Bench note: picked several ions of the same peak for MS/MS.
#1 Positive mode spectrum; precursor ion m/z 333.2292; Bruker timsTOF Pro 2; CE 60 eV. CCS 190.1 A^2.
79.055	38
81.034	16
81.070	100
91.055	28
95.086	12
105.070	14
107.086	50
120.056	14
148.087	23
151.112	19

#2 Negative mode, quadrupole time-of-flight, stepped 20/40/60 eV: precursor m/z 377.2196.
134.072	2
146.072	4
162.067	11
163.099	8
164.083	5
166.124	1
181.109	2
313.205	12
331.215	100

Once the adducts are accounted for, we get 332.2219 from 333.2292 as [M+H]+; 332.2214 from 377.2196 as [M+HCOO]-.
Give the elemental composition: C18H28N4O2
Can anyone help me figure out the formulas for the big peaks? from the [M+H]+ precursor, 148.087 C8H10N3+, 107.086 C8H11+, 91.055 C7H7+, 81.070 C6H9+, 79.055 C6H7+
Can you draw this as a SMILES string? CC1(C)CCC(=CC(=O)NCC2CC(c3nnc[nH]3)CC2O)CC1
